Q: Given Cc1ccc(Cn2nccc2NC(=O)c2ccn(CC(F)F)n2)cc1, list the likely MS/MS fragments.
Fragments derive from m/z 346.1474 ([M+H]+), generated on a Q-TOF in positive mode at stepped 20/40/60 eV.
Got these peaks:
Product m/z  norm. int.
77.039       8
79.055       8
103.055      6
105.070      100
159.037      8
328.138      3
346.148      12
